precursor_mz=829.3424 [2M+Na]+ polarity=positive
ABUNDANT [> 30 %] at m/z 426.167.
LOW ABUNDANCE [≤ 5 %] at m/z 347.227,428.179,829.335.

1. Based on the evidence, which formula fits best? C21H21N7O2
2. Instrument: Bruker timsTOF Pro 2
3. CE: 20 eV
4. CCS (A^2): 279.8
